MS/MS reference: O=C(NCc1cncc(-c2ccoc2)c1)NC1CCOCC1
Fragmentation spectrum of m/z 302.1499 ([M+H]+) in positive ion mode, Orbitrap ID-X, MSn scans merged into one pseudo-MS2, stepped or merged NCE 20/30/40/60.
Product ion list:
strong (>30%): 201.066 [C11H9N2O2+] 302.150 [C16H20N3O3+]
medium (5-30%): 159.068 [C10H9NO+] 130.065 [C9H8N+] 102.091 [C5H12NO+] 158.060 [C10H8NO+] 85.065 [C5H9O+] 56.013 [C2H2NO+]
weak (<5%): 67.054 [C5H7+] 131.073 [C9H9N+] 218.093 [C11H12N3O2+] 103.054 175.087 [C10H11N2O+]
